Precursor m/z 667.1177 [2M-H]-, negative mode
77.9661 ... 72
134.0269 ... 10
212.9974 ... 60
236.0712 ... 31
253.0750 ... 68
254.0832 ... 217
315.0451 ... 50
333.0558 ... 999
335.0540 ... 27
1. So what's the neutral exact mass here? 334.0623
2. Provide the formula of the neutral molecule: C15H14N2O5S
3. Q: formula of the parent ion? C30H27N4O10S2-
4. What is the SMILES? c1cc(S(N)(=O)=O)cc(NC(=O)c2ccc3c(c2)CCO3)c1O
5. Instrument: Bruker timsTOF Pro 2
6. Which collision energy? 60 eV
7. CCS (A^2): 243.5
